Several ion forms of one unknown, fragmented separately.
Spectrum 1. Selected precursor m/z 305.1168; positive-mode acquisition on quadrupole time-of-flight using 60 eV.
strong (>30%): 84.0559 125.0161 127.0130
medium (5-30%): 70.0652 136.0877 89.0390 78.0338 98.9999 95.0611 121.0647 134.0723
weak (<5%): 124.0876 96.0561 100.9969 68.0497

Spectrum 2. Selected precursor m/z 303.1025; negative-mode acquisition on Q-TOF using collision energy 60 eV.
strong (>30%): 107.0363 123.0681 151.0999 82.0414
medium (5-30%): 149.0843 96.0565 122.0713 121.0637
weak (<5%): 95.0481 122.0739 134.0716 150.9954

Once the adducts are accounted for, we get 304.1095 from 305.1168 as [M+H]+, 304.1098 from 303.1025 as [M-H]-.
MolecularFormula:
C15H17ClN4O
For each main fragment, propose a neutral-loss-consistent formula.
from the [M-H]- precursor, 123.0681 C5H7N4-; 122.0713 C6H8N3-; 107.0363 C4H3N4-; 96.0565 C4H6N3-; 82.0414 C3H4N3-
Any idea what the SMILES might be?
Cc1nc(C2CCCN2C(=O)Cc2ccc(Cl)cc2)n[nH]1
